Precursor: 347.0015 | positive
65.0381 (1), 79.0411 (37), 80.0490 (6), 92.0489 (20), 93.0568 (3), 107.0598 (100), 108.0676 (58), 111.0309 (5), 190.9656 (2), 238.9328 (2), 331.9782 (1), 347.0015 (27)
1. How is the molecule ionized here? [M+H]+
2. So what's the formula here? C13H12Cl2N2O3S
3. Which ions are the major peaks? 108.0676 C6H8N2+; 107.0598 C6H7N2+; 92.0489 C6H6N+; 80.0490 C5H6N+; 79.0411 C5H5N+
4. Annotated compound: 3,4-dichloro-2-methoxy-N-(pyridin-3-ylmethyl)benzenesulfonamide
5. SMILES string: COc1c(S(=O)(=O)NCc2cccnc2)ccc(Cl)c1Cl
6. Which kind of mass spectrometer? Orbitrap ID-X
7. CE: NCE 45
